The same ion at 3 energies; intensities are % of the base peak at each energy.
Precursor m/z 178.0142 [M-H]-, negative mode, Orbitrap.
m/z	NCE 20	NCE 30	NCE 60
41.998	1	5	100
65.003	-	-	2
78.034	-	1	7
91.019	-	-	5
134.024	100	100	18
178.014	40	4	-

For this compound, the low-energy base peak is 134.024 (C7H4NO2-) and the high-energy base peak is 41.998 (CNO-).
{"fragments": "134.024 C7H4NO2-; 41.998 CNO-", "formula": "C8H5NO4", "name": "2-oxo-2,3-dihydro-1,3-benzoxazole-7-carboxylic acid", "smiles": "c1(C(=O)O)cccc2[nH]c(=O)oc12"}
